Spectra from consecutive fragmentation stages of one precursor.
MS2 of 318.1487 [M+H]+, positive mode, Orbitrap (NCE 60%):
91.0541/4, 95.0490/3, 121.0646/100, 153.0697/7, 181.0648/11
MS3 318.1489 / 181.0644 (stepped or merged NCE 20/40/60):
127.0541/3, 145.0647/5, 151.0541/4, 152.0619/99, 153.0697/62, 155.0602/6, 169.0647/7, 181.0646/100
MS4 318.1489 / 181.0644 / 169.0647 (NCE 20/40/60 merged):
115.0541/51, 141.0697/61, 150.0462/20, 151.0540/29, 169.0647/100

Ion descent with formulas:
C21H20NO2+, minus C8H11NO gives C13H9O+, minus C gives C12H9O+
{"formula": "C21H19NO2", "smiles": "COc1ccc(CNC(=O)c2ccccc2-c2ccccc2)cc1"}
